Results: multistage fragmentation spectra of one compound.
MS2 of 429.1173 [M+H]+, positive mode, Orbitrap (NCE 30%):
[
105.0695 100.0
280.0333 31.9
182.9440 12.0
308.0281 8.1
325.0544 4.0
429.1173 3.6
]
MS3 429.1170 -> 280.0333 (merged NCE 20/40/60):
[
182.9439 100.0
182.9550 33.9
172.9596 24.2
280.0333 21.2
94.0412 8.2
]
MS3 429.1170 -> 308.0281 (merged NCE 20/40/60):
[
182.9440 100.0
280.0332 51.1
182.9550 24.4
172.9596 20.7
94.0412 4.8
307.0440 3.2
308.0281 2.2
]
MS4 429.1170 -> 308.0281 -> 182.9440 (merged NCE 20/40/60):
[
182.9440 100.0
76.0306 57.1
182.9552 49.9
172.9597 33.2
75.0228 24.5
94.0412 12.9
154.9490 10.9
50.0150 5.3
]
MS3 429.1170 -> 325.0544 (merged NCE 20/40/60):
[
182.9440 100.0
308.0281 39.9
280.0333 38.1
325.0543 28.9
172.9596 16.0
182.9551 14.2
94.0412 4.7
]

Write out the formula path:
C22H26BrN2O2+ -(C9H11NO)-> C13H15BrNO+
C22H26BrN2O2+ -(C8H11N)-> C14H15BrNO2+ -(C7H11NO)-> C7H4BrO+
C22H26BrN2O2+ -(C8H8)-> C14H18BrN2O2+
1. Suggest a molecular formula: C22H25BrN2O2
2. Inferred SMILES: Cc1ccc(CNC(=O)C2(C)CCCN(C(=O)c3cccc(Br)c3)C2)cc1
